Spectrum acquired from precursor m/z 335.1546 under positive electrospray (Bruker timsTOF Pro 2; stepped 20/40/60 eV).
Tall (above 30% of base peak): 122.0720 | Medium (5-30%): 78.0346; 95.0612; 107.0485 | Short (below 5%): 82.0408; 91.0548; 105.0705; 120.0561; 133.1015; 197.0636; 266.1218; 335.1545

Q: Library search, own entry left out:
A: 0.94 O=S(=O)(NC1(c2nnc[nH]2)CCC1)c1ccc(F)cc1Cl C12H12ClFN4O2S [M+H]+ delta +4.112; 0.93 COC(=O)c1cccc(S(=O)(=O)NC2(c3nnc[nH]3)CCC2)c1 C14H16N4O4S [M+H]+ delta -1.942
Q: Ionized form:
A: [M+H]+
Q: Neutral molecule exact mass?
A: 334.1463
Q: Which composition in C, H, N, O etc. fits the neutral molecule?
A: C16H22N4O2S
Q: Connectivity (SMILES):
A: CCc1ccc(S(=O)(=O)NC2(c3nnc[nH]3)CCC2)cc1CC
